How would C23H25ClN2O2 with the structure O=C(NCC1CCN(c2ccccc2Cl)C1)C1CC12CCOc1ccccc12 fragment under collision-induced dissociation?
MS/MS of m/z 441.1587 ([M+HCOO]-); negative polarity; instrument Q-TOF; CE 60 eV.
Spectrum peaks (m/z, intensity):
dominant, above 30% of base peak: 159.082
intermediate, 5-30%: 93.034; 130.043; 143.048
